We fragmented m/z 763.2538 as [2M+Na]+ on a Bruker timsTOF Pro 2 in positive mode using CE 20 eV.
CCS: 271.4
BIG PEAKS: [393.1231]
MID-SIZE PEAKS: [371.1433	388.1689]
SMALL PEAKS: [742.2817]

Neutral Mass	370.1329
Formula	C20H19FN2O4
